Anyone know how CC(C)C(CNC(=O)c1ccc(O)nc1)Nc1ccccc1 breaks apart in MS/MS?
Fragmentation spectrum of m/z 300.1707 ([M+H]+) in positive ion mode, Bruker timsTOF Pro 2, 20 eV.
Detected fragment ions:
- 122.0240		58
- 139.0504		13
- 151.0507		22
- 207.1132		100
- 283.1435		4
- 300.1710		16
Collision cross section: 174.3
